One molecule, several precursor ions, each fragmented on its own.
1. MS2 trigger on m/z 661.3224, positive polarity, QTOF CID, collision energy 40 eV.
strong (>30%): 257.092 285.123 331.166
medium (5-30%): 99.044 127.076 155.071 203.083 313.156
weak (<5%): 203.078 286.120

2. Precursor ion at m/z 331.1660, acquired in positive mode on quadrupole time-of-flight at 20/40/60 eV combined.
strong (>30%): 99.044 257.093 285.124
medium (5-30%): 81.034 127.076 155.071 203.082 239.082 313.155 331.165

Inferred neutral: 330.1576 from 661.3224 as [2M+H]+, 330.1587 from 331.1660 as [M+H]+
{"formula": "C18H22N2O4", "fragments": "from the [M+H]+ precursor, 285.124 C16H17N2O3+; 257.093 C14H13N2O3+; 127.076 C7H11O2+; 99.044 C5H7O2+; 81.034 C5H5O+", "smiles": "c1(N2CCCC2=O)cccc(NC(=O)C2(C(=O)OCC)CCC2)c1"}
